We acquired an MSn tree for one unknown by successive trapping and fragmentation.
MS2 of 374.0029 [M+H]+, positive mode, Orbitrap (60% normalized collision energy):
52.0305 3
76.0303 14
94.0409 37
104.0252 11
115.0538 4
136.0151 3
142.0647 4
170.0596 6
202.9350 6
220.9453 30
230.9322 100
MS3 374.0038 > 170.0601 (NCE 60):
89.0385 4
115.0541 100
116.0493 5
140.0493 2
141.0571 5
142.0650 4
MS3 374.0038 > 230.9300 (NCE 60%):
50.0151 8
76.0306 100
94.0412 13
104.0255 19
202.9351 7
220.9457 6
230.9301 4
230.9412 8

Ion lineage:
C17H13INO+ -(C6H5I)-> C11H8NO+
C17H13INO+ -(C10H9N)-> C7H4IO+
Proposed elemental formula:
C17H12INO
Compound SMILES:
O=C(c1ccc(I)cc1)c1c[nH]cc1-c1ccccc1
Known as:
(4-iodophenyl)(4-phenyl-1H-pyrrol-3-yl)methanone
